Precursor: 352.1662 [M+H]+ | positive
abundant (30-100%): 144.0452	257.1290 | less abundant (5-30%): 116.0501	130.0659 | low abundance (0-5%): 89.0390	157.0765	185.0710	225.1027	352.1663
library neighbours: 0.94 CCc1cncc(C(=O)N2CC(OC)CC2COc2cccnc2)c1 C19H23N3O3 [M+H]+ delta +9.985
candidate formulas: C20H21N3O3 (+1.8 ppm), C17H28ClF2NS (-2.8 ppm), C17H25ClF3NO (+3.6 ppm), C20H21F4N (-5.9 ppm), C25H21NO (-9.7 ppm); 53 CHNOPSFCl formulas within 10 ppm
formula: C20H21N3O3
groups: amide, methoxy, nitrile, benzene ring, pyridine, pyrrolidine
smiles: COC1CC(COc2cccnc2)N(C(=O)c2cccc(CC#N)c2)C1
name: 2-{3-[(2S,4R)-4-methoxy-2-[(pyridin-3-yloxy)methyl]pyrrolidine-1-carbonyl]phenyl}acetonitrile
instrument: Bruker timsTOF Pro 2
collision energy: stepped 20/40/60 eV
ccs: 177.3
